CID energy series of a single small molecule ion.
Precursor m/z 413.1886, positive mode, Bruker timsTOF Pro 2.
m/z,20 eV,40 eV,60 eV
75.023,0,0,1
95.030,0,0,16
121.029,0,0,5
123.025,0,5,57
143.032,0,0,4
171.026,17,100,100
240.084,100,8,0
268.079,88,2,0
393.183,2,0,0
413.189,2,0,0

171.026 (C8H5F2O2+) becomes the base peak at high energy, while 240.084 (C12H12F2NO2+) holds that role at low energy.
ADDUCT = [M+H]+
FRAGMENTS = 268.079 C13H12F2NO3+; 240.084 C12H12F2NO2+; 171.026 C8H5F2O2+; 95.030 C6H4F+
FORMULA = C20H26F2N2O5
SMILES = COCC1(O)CCN(C(=O)C2CCCN2C(=O)c2ccccc2OC(F)F)CC1
